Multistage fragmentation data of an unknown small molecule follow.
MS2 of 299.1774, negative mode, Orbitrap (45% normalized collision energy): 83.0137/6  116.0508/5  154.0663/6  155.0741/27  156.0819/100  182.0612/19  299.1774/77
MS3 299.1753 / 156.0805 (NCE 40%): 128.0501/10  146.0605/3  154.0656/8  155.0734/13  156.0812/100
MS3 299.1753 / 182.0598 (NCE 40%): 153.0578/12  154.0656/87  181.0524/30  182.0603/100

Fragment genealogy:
C18H23N2O2-, minus C6H15NO gives C12H8NO-
Adduct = [M-H]-
Formula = C18H24N2O2
Smiles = CC(C)OCCCN1C(=O)CCC1c1c[nH]c2ccccc12
